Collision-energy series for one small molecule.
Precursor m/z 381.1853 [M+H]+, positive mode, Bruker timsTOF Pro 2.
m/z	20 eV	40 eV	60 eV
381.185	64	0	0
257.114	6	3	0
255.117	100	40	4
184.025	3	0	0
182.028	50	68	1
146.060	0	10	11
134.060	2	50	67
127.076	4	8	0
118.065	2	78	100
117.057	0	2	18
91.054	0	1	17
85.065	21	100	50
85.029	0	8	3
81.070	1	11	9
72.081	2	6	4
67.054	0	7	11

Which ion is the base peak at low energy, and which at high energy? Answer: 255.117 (C12H19N2O2S+) and 118.065 (C8H8N+), respectively.
{"formula": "C19H28N2O4S", "smiles": "S(=O)(=O)(c1ccc2c(c1)CCN2C(=O)CC1CCCCO1)N(CC)CC"}
